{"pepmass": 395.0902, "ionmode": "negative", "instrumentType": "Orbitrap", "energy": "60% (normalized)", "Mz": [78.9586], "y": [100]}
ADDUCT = [M-H]-
NEUTRAL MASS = 396.0974
FORMULA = C18H21O8P
RDBE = 9
CLASS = Stilbenes
SMILES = COc1ccc(C=Cc2cc(OC)c(OC)c(OC)c2)cc1OP(=O)(O)O
NAME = Fosbretabulin
